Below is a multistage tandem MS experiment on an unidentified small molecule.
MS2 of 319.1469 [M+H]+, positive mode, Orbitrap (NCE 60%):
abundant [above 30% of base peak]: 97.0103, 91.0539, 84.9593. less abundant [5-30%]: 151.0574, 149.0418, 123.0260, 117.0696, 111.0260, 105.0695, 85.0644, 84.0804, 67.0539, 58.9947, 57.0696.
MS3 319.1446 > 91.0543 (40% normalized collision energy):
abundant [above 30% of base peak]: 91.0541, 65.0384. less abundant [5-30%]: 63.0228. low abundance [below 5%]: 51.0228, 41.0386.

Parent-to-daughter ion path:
C17H23N2O2S+ -(C10H16N2O2S)-> C7H7+
Q: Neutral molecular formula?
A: C17H22N2O2S
Q: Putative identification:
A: 1-benzyl-3-(5-hydroxy-3-(thiophen-2-yl)pentyl)urea
Q: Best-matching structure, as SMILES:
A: O=C(NCCC(CCO)c1cccs1)NCc1ccccc1
